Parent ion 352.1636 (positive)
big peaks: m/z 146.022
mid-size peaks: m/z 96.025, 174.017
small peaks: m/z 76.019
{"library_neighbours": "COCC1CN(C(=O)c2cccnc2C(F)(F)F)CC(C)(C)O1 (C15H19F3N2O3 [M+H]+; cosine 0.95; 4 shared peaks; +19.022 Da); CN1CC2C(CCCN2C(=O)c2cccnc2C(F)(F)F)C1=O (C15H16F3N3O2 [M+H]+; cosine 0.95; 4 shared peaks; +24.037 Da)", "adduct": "[M+H]+", "formula": "C18H20F3N3O", "rdbe": "9", "smiles": "Cc1ccc(C(CNC(=O)c2cccnc2C(F)(F)F)N(C)C)cc1", "instrument": "Bruker timsTOF Pro 2", "collision_energy": "60 eV", "ccs": "178.5"}
